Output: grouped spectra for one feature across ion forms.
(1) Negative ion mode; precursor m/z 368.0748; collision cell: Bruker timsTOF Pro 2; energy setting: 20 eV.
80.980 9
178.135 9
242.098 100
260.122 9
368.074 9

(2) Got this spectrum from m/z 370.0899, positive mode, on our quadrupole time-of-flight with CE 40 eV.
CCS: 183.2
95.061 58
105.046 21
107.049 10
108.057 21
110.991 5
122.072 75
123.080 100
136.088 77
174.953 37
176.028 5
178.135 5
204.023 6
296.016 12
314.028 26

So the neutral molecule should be 369.0821 from 368.0748 as [M-H]-, 369.0826 from 370.0899 as [M+H]+.
Question: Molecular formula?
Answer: C15H19N3O4S2
Question: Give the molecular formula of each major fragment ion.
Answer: from the [M+H]+ precursor, 314.028 C11H12N3O4S2+, 174.953 C5H3O3S2+, 136.088 C7H10N3+, 122.072 C6H8N3+, 105.046 C6H5N2+
Question: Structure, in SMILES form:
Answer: CC(C)Cn1ncc(NS(=O)(=O)c2cc(C(=O)O)cs2)c1C1CC1
